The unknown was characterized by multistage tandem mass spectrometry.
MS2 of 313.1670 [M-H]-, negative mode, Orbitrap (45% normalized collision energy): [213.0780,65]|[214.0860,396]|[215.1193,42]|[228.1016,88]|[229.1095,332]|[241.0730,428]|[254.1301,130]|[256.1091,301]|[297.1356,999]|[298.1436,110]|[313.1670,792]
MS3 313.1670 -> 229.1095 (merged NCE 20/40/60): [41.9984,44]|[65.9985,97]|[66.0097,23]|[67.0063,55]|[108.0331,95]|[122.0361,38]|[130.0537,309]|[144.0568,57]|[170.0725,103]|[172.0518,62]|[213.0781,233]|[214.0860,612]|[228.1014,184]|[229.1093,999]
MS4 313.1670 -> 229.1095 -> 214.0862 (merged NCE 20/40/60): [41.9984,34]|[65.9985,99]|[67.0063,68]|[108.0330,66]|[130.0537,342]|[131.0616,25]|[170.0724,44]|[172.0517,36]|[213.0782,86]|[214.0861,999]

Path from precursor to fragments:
C17H21N4O2- -(C5H8O)-> C12H13N4O- -(CH3)-> C11H10N4O-
1. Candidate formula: C17H22N4O2
2. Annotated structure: COc1cc(Nc2ccc(NC(=O)CC(C)C)cc2)nc(C)n1
